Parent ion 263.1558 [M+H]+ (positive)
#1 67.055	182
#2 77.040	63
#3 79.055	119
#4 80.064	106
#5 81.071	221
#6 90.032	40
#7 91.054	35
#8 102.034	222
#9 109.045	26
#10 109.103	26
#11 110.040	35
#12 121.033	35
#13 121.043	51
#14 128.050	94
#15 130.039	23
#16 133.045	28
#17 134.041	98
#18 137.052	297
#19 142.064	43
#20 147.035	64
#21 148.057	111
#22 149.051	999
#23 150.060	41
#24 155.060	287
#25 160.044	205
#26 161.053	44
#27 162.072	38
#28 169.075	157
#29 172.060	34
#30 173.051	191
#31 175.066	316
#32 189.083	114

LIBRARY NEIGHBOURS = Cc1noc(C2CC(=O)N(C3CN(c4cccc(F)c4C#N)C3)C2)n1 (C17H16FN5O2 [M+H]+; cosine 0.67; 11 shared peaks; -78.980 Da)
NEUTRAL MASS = 262.1481
FORMULA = C15H19FN2O
SMILES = CC(C)C(O)C1(CNc2ccc(C#N)cc2F)CC1
INSTRUMENT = Bruker timsTOF Pro 2
COLLISION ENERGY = 40 eV
